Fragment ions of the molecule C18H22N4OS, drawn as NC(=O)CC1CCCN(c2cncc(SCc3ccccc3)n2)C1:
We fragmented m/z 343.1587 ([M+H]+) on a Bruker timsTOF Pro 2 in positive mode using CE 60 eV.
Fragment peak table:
intense (over 30%): 91.0546 [C7H7+]
moderate (5 to 30%): 206.0752 [C10H12N3S+],194.0752 [C9H12N3S+],193.0668,192.0600 [C9H10N3S+],178.0441 [C8H8N3S+],166.0442 [C7H8N3S+]
Collision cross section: 182.8
